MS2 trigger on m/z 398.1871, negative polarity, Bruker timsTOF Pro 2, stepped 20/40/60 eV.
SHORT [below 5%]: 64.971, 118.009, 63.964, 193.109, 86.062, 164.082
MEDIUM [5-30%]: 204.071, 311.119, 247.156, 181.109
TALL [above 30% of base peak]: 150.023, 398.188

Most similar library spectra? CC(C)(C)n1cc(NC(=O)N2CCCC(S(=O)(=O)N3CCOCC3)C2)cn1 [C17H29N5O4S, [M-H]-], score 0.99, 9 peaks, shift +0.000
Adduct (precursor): [M-H]-
Formula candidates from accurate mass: C17H35ClFN3S2 (-0.3 ppm), C17H29N5O4S (+0.9 ppm), C16H32Cl2FN5O (-6.1 ppm), C13H31FN7O2PS (-9.5 ppm); 79 CHNOPSFCl formulas within 10 ppm
What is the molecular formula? C17H29N5O4S
Losses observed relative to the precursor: C4H9NO (morpholine) to 311.119
Predicted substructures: sulfonamide, urea, piperidine, morpholine, pyrazole
SMILES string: C1CCC(S(=O)(=O)N2CCOCC2)CN1C(=O)Nc1cnn(CC(C)C)c1
